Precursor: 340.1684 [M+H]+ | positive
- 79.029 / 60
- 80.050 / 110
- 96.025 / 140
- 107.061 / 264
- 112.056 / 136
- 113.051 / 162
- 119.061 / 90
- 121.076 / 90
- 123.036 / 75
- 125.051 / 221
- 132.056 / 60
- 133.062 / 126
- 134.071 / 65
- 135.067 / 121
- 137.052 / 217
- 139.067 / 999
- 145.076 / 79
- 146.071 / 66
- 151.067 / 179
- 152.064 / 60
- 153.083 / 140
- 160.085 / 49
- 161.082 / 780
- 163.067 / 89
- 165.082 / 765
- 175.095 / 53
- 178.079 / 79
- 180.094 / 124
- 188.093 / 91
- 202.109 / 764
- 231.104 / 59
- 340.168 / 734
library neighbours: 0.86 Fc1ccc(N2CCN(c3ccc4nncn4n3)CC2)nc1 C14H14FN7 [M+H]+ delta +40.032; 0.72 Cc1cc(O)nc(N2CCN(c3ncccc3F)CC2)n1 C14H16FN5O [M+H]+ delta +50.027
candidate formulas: C17H18FN7 (+1.0 ppm), C13H26FN3O4S (-5.0 ppm), C13H24ClF2N5O (-7.7 ppm), C11H22F5N3O3 (+8.8 ppm); 43 CHNOPSFCl formulas within 10 ppm
formula: C17H18FN7
smiles: Fc1cccnc1N1CCN(c2ccc3nnc(C4CC4)n3n2)CC1
instrument: Bruker timsTOF Pro 2
collision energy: 40 eV
ccs: 184.1
